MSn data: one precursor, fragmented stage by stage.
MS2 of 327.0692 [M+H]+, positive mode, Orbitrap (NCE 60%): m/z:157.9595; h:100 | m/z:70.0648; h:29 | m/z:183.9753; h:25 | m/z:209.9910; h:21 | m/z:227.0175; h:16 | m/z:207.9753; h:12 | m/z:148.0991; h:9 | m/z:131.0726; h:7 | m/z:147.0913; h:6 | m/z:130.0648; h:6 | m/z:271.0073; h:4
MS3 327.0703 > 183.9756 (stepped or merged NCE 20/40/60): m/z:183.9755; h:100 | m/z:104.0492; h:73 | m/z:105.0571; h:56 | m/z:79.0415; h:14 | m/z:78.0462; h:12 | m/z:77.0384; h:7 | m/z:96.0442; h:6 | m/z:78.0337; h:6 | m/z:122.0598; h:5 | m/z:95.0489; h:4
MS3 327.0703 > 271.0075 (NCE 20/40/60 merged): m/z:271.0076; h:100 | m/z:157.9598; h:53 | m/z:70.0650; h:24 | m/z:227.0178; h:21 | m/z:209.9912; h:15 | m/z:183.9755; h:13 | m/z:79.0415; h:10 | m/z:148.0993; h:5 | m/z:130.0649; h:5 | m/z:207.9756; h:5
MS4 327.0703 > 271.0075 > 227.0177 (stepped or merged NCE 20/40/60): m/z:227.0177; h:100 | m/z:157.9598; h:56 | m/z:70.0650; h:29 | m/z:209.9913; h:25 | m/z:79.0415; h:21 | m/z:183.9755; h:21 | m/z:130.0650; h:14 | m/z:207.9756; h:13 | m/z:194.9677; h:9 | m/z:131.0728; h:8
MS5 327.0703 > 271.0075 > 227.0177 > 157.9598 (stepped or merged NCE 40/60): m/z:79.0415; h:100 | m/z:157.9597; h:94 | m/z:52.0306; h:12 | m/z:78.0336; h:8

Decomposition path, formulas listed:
C14H20BrN2O2+ -(C7H13NO2)-> C7H7BrN+
C14H20BrN2O2+ -(C4H8)-> C10H12BrN2O2+ -(CO2)-> C9H12BrN2+ -(C4H7N)-> C5H5BrN+
{"formula": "C14H19BrN2O2", "smiles": "CC(C)(C)OC(=O)N1CCCC1c1cncc(Br)c1"}
